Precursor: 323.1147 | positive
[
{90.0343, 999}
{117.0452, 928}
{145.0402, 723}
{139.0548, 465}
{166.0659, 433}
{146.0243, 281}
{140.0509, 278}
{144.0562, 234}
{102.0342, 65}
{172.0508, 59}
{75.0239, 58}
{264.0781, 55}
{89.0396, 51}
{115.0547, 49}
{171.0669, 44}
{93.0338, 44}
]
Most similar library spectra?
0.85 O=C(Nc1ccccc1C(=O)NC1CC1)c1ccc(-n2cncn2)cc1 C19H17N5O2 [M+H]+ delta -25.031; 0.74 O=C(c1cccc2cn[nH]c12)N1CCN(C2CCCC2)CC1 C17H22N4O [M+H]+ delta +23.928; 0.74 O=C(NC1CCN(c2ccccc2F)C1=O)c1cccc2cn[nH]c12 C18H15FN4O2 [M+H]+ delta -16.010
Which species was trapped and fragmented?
[M+H]+
Neutral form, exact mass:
322.1066
Candidate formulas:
C9H16ClFN8O2 (+1.7 ppm), C17H14N4O3 (+2.6 ppm), C10H19N4O6P (+9.9 ppm); 61 CHNOPSFCl formulas within 10 ppm
Molecular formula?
C17H14N4O3
SMILES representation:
COC(=O)c1ccccc1NC(=O)c1cccc(-n2cncn2)c1
Instrument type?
Bruker timsTOF Pro 2
Which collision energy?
60 eV
Collision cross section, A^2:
186.0
